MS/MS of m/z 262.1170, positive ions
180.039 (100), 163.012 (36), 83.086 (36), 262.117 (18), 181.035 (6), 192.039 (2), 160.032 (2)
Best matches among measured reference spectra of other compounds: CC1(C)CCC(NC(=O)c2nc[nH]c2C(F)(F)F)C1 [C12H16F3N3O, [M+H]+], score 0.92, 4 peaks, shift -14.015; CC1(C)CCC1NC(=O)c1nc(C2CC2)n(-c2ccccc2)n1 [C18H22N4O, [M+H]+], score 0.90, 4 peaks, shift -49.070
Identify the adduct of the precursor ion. [M+H]+
Which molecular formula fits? C11H14F3N3O
Which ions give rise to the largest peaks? 180.039 C5H5F3N3O+; 163.012 C5H2F3N2O+; 83.086 C6H11+
Q: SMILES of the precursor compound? CC1(C)CCC1NC(=O)c1nc[nH]c1C(F)(F)F
Which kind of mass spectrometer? Bruker timsTOF Pro 2
Collision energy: 20 eV
Collision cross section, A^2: 151.2
